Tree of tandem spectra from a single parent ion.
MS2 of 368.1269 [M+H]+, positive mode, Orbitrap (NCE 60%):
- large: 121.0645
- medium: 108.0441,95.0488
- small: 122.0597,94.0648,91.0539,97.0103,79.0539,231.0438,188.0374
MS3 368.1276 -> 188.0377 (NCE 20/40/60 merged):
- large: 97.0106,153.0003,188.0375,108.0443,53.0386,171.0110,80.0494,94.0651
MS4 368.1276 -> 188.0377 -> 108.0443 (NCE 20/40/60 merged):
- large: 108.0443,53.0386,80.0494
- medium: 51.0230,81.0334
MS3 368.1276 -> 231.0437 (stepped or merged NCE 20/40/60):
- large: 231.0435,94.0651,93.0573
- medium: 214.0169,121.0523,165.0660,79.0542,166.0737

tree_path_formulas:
C16H22N3O5S+ -(C9H12N2O2)-> C7H10NO3S+ -(CH4O2S)-> C6H6NO+
C16H22N3O5S+ -(C8H11NO)-> C8H11N2O4S+
Question: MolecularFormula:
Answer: C16H21N3O5S
Question: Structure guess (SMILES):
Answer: COc1ccc(CNC(=O)N2CC3(C2)C(C(N)=O)CCS3(=O)=O)cc1
